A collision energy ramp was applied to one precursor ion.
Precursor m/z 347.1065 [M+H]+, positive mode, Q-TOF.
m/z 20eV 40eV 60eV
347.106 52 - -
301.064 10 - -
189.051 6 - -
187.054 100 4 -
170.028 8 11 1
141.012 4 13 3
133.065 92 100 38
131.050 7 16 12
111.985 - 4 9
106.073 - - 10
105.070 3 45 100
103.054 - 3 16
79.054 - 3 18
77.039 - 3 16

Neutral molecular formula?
C17H18N2O4S
SMILES:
CCOC(=O)c1csc(CNC(=O)C2CCOc3ccccc32)n1
Record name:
ethyl 2-{[(3,4-dihydro-2H-1-benzopyran-4-yl)formamido]methyl}-1,3-thiazole-4-carboxylate
